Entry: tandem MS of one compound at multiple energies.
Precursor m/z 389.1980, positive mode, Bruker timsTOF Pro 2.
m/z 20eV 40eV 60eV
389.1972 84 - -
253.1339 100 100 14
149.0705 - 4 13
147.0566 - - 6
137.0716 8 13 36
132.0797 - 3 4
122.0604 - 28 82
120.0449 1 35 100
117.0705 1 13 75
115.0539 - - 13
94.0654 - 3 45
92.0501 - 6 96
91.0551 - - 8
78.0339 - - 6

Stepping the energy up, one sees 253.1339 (C16H17N2O+) lose its lead to 120.0449 (C7H6NO+).
Q: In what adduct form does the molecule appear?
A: [M+H]+
Q: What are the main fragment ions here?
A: 253.1339 C16H17N2O+; 149.0705 C8H9N2O+; 137.0716 C7H9N2O+; 122.0604 C7H8NO+; 120.0449 C7H6NO+; 117.0705 C9H9+; 115.0539 C9H7+; 94.0654 C6H8N+
Q: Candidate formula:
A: C23H24N4O2
Q: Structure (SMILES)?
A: Cc1ccc(C(=O)NCc2ccc(C(C)NC(=O)c3ccc(C)nc3)cc2)cn1
